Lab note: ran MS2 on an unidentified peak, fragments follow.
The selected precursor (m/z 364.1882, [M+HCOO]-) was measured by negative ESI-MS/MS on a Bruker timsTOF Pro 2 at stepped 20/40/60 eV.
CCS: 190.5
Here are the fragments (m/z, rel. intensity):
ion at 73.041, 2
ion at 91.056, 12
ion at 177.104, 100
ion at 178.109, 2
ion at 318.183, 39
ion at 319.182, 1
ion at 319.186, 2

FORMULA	C17H25N3O3
SMILES	CC(NC(=O)NCC(=O)NCCc1ccccc1)C1CCCO1
NAME	2-({[1-(oxolan-2-yl)ethyl]carbamoyl}amino)-N-(2-phenylethyl)acetamide
